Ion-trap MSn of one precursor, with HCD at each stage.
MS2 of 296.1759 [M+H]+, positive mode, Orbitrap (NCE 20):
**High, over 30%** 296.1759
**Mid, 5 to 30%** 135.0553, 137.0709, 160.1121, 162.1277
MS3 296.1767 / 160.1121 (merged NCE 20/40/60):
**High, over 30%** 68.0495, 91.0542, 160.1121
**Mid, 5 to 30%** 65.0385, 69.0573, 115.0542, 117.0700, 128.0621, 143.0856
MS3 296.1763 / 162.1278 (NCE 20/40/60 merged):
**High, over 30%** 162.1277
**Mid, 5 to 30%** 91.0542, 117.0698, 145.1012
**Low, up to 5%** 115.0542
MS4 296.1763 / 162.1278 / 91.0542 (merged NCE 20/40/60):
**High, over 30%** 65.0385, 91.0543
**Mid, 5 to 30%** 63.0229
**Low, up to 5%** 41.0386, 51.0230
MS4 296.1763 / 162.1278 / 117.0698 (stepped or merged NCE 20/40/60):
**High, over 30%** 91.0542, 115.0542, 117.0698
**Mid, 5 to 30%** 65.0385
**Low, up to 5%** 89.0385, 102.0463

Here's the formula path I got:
C18H22N3O+, minus C7H8N2O gives C11H14N+
C18H22N3O+, minus C7H6N2O gives C11H16N+, minus C4H9N gives C7H7+
C18H22N3O+, minus C7H6N2O gives C11H16N+, minus C2H7N gives C9H9+
What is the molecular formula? C18H21N3O. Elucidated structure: Cc1ncc(C(=O)N2CCC(Cc3ccccc3)C2)c(C)n1.
